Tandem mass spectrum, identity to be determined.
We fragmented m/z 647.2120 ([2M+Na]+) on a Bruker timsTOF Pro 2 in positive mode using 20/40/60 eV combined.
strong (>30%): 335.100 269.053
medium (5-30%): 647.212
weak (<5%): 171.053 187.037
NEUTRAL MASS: 312.1110
FRAGMENTS: 335.100 C17H16N2NaO4+; 269.053 C12H10N2NaO4+; 187.037 C9H8NaO3+; 171.053 C8H8N2NaO+
FORMULA: C17H16N2O4
GROUPS: carboxylic acid; amide; benzene ring
SMILES: C1=CC2CC1C(C(=O)O)C2C(=O)Nc1ccc2oc(C)nc2c1
